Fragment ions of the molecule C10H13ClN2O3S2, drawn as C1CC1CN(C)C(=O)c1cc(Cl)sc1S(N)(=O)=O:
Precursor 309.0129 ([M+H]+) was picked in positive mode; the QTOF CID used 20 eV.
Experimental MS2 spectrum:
peak 86.097 / 4 [C5H12N+]
peak 223.925 / 34 [C5H3ClNO3S2+]
peak 237.940 / 100 [C6H5ClNO3S2+]
peak 254.967 / 8 [C6H8ClN2O3S2+]
peak 291.987 / 7 [C10H11ClNO3S2+]
peak 309.013 / 19 [C10H14ClN2O3S2+]
CCS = 161.3
